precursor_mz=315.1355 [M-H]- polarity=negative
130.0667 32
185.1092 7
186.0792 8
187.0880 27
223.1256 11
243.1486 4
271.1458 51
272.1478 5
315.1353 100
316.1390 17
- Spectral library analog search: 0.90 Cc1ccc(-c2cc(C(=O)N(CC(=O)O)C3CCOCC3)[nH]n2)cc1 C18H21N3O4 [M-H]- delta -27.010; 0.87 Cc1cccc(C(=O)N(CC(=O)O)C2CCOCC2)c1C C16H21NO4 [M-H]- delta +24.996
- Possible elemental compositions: C8H22FN6O4P (+1.1 ppm), C17H20N2O4 (+1.5 ppm), C13H27F2O2PS (-3.1 ppm), C9H25ClN6O2S (-6.5 ppm), C14H24N2O4S (-9.2 ppm); 47 CHNOPSFCl formulas within 10 ppm
- Based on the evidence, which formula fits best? C17H20N2O4
- Molecular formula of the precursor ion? C17H19N2O4-
- Functional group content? carboxylic acid; amide; benzene ring; indole
- Give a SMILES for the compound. N(CC(=O)O)(C(=O)c1cccc2c1ccn2C)C1CCOCC1
- Compound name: 2-[1-(1-methyl-1H-indol-4-yl)-N-(oxan-4-yl)formamido]acetic acid
- Which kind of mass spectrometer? Bruker timsTOF Pro 2
- Collision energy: 20 eV
- CCS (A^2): 182.4
